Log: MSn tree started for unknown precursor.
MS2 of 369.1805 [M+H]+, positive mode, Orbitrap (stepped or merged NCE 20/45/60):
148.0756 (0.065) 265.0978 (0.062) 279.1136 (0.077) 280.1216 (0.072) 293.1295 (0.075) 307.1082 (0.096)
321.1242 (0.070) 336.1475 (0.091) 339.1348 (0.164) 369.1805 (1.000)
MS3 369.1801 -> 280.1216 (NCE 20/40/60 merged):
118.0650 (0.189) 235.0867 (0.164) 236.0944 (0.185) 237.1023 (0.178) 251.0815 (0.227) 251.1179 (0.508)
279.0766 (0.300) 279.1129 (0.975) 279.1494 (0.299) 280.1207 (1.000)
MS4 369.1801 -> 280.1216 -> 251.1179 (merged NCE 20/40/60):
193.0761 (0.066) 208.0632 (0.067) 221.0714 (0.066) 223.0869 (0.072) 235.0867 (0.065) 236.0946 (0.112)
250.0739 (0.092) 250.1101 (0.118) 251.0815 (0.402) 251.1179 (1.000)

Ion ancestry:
C21H25N2O4+ -(C4H9O2)-> C17H16N2O2+ -(CHO)-> C16H15N2O+
Question: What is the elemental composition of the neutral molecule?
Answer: C21H24N2O4
Question: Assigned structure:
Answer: CCOc1ccc(-c2cn(C)nc2-c2cc(OC)c(OC)c(OC)c2)cc1
Question: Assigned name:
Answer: Tubulin inhibitor 1
